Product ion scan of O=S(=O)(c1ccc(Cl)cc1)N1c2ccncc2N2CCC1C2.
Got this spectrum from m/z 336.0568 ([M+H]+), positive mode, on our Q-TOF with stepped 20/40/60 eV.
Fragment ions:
masses <- c(132.056, 336.058, 161.095, 160.087)
heights <- c(999, 688, 102, 59)
label <- c("C7H6N3+", "C15H15ClN3O2S+", NA, "C9H10N3+")
